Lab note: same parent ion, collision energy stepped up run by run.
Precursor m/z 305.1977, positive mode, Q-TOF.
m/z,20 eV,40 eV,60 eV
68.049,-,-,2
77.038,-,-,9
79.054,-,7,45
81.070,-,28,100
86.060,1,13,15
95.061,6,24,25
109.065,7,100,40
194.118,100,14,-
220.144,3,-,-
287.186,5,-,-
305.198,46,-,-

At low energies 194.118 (C11H16NO2+) dominates the spectrum; 81.070 (C6H9+) does so at high energies.
- Precursor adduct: [M+H]+
- Neutral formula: C16H24N4O2
- Tentative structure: Cn1cnc(CNC(=O)C2CCCCC2N2CCCC2=O)c1
- Title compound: rac-(1R,2S)-N-[(1-methyl-1H-imidazol-4-yl)methyl]-2-(2-oxopyrrolidin-1-yl)cyclohexane-1-carboxamide
